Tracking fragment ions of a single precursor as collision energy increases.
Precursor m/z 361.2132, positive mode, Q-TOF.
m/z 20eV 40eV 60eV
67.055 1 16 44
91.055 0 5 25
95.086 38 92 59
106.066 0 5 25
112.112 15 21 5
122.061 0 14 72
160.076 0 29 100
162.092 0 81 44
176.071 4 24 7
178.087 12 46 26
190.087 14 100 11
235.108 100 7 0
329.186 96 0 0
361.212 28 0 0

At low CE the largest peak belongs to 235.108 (C12H15N2O3+); by high CE, 160.076 (C10H10NO+) is largest.
Q: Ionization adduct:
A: [M+H]+
Q: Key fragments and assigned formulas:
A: 329.186 C19H25N2O3+, 235.108 C12H15N2O3+, 190.087 C11H12NO2+, 178.087 C10H12NO2+, 176.071 C10H10NO2+, 162.092 C10H12NO+, 160.076 C10H10NO+, 122.061 C7H8NO+
Q: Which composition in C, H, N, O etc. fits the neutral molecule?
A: C20H28N2O4
Q: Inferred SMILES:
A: COC1C(C)C(NC(=O)COc2ccc(N3CCCC3=O)cc2)C1(C)C
